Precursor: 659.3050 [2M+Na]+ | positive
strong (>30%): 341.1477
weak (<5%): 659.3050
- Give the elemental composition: C17H22N2O4
- Which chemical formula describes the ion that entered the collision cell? C34H44N4NaO8+
- Instrument: Bruker timsTOF Pro 2
- CE: 20 eV
- CCS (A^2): 249.3
